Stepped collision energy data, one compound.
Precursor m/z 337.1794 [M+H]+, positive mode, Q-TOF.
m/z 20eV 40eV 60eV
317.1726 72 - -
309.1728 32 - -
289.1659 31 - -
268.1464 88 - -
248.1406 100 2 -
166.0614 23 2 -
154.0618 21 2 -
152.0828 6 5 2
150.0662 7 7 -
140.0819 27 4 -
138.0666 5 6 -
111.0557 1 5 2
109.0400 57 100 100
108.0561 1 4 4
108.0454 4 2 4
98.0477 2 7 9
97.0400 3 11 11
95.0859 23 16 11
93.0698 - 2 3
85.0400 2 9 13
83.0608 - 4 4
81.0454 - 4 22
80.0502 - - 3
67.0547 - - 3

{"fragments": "317.1726 C15H21N6O2+, 109.0400 C5H5N2O+, 97.0400 C4H5N2O+, 95.0859 C7H11+, 85.0400 C3H5N2O+", "formula": "C15H21FN6O2", "smiles": "Cc1nnc(Cn2nnc(C(=O)NCC3CCC(F)CC3)c2C)o1"}
